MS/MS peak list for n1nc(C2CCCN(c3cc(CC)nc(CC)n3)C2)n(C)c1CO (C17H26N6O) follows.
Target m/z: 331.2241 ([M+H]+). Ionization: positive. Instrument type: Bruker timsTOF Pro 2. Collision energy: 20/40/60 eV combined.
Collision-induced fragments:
s, over 30%: m/z 180.1134 [C9H14N3O+], 245.1762, 331.2244 [C17H27N6O+]
m, 5 to 30%: m/z 135.0918 [C8H11N2+], 150.1029 [C8H12N3+], 190.1340 [C11H16N3+], 218.1650 [C13H20N3+]
w, up to 5%: m/z 164.1188 [C9H14N3+], 178.1337 [C10H16N3+], 202.1336 [C12H16N3+], 230.1522, 301.2138 [C16H25N6+]
CCS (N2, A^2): 181.6
